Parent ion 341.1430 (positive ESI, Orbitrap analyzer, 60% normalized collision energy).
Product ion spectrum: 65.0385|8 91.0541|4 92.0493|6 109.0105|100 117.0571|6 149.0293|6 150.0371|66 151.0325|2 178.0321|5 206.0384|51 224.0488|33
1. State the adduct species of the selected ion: [M+H]+
2. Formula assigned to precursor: C18H21N4OS+
3. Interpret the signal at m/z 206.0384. C9H8N3OS+
4. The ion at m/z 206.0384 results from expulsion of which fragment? C9H13N
5. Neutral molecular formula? C18H20N4OS
6. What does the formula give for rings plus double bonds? 11
7. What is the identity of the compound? 3-(2,4-dimethylthiazol-5-yl)-N-(3-phenylpropyl)-1H-pyrazole-5-carboxamide
8. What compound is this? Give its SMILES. Cc1nc(C)c(-c2cc(C(=O)NCCCc3ccccc3)n[nH]2)s1
